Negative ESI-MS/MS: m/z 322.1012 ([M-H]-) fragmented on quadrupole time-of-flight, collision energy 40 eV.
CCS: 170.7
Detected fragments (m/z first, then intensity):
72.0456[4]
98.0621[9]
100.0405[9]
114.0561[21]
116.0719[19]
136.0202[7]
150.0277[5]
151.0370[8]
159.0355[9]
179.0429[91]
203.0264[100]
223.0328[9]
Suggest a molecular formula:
C15H15F2N3O3
Which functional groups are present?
ester, amide, benzene ring, pyrazole, aryl fluoride
Canonical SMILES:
C(NC(C)=O)C(C)OC(=O)c1c[nH]nc1-c1c(F)cccc1F
